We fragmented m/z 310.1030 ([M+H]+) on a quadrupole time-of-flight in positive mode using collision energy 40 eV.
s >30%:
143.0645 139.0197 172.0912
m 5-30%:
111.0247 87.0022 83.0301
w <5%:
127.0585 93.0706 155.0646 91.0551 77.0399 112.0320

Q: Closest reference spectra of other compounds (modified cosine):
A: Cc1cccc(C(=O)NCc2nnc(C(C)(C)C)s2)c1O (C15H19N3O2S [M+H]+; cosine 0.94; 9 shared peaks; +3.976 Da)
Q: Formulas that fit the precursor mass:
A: C15H20NO2PS (+1.6 ppm), C13H21ClFNO2S (-2.7 ppm), C14H16FN3O2S (+3.2 ppm), C12H18F2NO4P (+5.1 ppm), C16H17ClFNO2 (+8.2 ppm); 51 CHNOPSFCl formulas within 10 ppm
Q: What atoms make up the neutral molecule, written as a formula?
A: C14H16FN3O2S
Q: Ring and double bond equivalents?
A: 8
Q: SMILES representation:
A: CC(C)(C)c1nnc(CNC(=O)c2cc(F)ccc2O)s1
